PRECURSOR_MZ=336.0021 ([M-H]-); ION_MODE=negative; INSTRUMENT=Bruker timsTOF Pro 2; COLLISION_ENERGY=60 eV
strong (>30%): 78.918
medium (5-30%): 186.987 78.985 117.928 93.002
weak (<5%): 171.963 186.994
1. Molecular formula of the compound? C10H16BrN3O3S
2. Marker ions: 78.918 = bromide
3. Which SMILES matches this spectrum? CC(C)c1n[nH]c(C(=O)NCCS(C)(=O)=O)c1Br
